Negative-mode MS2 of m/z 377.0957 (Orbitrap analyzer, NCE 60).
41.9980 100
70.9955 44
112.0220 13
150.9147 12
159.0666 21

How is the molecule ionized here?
[M+Cl]-
Which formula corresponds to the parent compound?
C16H18N6OS
Which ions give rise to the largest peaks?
112.0220 C5H6NS-; 41.9980 CNO-
Characteristic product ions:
41.9980 = cyanate
Inferred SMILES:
Cc1nc(C)c(C(=O)NCCNc2cc(-n3cccc3)ncn2)s1
